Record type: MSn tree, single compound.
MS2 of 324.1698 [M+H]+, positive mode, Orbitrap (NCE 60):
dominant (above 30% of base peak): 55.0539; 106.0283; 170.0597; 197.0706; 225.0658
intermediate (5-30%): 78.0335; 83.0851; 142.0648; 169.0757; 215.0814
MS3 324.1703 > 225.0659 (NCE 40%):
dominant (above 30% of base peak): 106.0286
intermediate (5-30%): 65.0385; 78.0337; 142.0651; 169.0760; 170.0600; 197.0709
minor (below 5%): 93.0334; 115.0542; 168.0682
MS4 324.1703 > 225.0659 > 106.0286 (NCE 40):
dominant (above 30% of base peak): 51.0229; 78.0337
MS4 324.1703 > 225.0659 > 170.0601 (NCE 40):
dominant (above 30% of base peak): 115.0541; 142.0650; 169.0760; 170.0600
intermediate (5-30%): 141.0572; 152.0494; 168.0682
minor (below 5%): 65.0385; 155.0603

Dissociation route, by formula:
C19H22N3O2+ -(C6H13N)-> C13H9N2O2+ -(C7H5NO)-> C6H4NO+
C19H22N3O2+ -(C6H13N)-> C13H9N2O2+ -(C2HNO)-> C11H8NO+
From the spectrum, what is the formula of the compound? C19H21N3O2. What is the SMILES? O=C(Nc1cccc(C(=O)NC2CCCCC2)c1)c1cccnc1.
